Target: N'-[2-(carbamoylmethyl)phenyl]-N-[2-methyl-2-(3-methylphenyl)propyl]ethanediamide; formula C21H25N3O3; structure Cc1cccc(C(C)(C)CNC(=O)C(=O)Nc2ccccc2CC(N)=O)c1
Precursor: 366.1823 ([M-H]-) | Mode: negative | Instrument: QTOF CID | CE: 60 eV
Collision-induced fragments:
106.0651 100 C7H8N-
116.0498 36 C8H6N-
131.0374 6 C8H5NO-
132.0455 43 C8H6NO-
173.0741 5
